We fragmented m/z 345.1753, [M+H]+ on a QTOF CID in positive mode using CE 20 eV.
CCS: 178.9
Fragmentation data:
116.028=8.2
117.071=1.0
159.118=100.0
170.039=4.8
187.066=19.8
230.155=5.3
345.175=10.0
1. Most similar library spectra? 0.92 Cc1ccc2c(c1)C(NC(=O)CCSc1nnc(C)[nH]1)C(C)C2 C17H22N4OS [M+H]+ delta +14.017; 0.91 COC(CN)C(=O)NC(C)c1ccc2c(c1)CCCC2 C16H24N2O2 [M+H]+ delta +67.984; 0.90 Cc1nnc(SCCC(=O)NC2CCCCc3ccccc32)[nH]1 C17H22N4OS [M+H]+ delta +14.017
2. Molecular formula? C18H24N4OS
3. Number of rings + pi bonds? 9
4. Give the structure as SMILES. Cc1nnc(SCCC(=O)NC(C)c2ccc3c(c2)CCCC3)[nH]1
